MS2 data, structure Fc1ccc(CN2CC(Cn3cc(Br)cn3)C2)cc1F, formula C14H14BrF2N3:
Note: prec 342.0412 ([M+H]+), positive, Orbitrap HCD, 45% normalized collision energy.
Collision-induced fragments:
strong (>30%): 127.035
medium (5-30%): 156.062 201.002
weak (<5%): 55.054 342.041
